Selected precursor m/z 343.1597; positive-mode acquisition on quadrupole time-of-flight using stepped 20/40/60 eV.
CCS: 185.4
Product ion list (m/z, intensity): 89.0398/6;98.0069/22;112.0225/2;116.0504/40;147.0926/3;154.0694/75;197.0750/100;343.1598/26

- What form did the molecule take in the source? [M+H]+
- Which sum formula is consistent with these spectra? C18H22N4OS
- Which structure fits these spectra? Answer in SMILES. CN(Cc1ccc(C#N)cc1)C(=O)NCc1csc(C(C)(C)C)n1
